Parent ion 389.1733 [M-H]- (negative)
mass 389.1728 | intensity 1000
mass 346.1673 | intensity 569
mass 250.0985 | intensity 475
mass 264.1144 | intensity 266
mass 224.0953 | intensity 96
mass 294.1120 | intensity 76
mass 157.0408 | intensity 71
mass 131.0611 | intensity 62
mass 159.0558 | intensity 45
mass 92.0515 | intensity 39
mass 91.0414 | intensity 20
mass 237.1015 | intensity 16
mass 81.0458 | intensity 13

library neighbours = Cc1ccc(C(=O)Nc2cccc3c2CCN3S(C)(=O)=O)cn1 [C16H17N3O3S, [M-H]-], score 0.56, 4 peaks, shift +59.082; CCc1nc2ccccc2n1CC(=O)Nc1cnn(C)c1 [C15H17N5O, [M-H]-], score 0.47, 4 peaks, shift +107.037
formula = C21H22N6O2
smiles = Cn1ccnc1CNc1ccc(C(=O)Nc2ccc3c(c2)N(C(N)=O)CC3)cc1
instrument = Bruker timsTOF Pro 2
collision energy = stepped 20/40/60 eV
ccs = 209.4
